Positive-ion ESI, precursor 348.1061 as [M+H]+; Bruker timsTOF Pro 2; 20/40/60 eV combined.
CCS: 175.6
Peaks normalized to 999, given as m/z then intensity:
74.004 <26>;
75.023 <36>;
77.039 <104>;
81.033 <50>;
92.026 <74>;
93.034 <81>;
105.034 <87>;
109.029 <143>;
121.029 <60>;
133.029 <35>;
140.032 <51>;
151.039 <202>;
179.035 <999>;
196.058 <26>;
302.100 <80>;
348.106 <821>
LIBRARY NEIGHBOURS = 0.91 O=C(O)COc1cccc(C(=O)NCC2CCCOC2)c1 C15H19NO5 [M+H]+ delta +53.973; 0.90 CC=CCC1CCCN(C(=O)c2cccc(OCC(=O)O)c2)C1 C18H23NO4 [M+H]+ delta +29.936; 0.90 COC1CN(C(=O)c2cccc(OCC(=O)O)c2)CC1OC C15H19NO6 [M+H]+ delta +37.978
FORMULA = C15H16F3NO5
FRAGMENTS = 302.100 C14H15F3NO3+; 151.039 C8H7O3+; 121.029 C7H5O2+; 109.029 C6H5O2+; 105.034 C7H5O+; 93.034 C6H5O+; 92.026 C6H4O+; 77.039 C6H5+
NEUTRAL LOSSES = CH2O2 (formic acid (or H2O + CO)) to 302.100
RDBE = 7
SMILES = CC1CN(C(=O)c2cccc(OCC(=O)O)c2)CC(C(F)(F)F)O1
